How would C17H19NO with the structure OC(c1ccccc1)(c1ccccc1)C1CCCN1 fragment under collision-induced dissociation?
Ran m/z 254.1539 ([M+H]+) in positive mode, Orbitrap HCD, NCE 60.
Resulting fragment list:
Abundant, >30%:
130.065 [C9H8N+]
Less abundant, 5-30%:
208.112 [C15H14N+], 206.096 [C15H12N+], 179.086 [C14H11+], 178.078 [C14H10+], 167.085 [C13H11+], 165.070 [C13H9+], 158.096 [C11H12N+], 152.062, 117.057 [C8H7N+], 115.054 [C9H7+], 91.054 [C7H7+]
